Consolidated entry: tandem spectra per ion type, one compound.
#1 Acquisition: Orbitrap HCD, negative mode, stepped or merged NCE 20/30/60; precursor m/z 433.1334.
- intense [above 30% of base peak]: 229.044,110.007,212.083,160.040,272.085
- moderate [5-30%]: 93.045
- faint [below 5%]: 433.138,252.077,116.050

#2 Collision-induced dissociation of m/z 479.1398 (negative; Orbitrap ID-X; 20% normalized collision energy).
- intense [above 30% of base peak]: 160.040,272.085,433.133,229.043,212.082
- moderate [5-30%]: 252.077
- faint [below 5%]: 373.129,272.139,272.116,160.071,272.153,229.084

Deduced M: 434.1407 from 433.1334 as [M-H]-, 434.1416 from 479.1398 as [M+HCOO]-.
1. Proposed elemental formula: C23H22N4O3S
2. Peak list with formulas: from the [M-H]- precursor, 272.085 C14H14N3OS-; 229.044 C12H9N2OS-; 160.040 C9H6NO2-; 110.007 C5H4NS-; 93.045 C5H5N2-
3. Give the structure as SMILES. c1(C(=O)Nc2ccccc2)ccc(SCCNC(=O)CNC(=O)c2ccccc2)nc1
4. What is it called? N-PHENYL-6-({2-[2-(PHENYLFORMAMIDO)ACETAMIDO]ETHYL}SULFANYL)PYRIDINE-3-CARBOXAMIDE
